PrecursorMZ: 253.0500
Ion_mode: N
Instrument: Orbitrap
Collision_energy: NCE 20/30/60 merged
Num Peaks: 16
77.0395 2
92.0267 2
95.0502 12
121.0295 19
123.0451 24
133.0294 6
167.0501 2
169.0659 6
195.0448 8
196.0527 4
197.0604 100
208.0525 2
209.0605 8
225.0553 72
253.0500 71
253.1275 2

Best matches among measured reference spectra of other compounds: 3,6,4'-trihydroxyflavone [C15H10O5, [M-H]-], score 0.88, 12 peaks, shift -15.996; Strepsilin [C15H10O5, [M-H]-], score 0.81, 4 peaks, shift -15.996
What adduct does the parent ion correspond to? [M-H]-
Possible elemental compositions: C15H10O4 (-2.5 ppm), C10H19ClOS2 (+2.7 ppm), C6H12FN4O4P (-2.9 ppm), C9H19O2PS2 (+3.4 ppm); 15 CHNOPSFCl formulas within 5 ppm
Which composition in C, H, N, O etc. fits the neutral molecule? C15H10O4
What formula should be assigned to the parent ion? C15H9O4-
Rings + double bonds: 11
Best-matching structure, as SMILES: O=c1c(O)c(-c2ccc(O)cc2)oc2ccccc12
Chemical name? 3,4'-DIHYDROXYFLAVONE
